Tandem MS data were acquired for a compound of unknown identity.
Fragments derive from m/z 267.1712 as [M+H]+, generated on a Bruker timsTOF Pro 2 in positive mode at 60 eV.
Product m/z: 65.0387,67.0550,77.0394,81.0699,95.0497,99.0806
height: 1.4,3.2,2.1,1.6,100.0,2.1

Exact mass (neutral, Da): 266.1630. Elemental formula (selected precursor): C14H23N2O3+. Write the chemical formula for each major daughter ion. 95.0497 C6H7O+, 67.0550 C5H7+. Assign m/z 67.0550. C5H7+. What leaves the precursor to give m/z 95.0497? C8H16N2O2. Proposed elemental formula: C14H22N2O3. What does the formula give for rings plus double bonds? 5. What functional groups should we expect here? urea; furan. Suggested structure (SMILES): CC(c1ccco1)N(C)C(=O)NCC1CCOCC1. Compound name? 3-[1-(furan-2-yl)ethyl]-3-methyl-1-[(oxan-4-yl)methyl]urea.
